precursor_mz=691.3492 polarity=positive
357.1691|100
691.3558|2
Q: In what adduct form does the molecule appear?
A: [2M+Na]+
Q: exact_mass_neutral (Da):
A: 334.1794
Q: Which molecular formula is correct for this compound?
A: C20H22N4O
Q: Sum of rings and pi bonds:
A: 12
Q: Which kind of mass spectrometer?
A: Bruker timsTOF Pro 2
Q: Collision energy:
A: stepped 20/40/60 eV
Q: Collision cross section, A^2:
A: 258.3
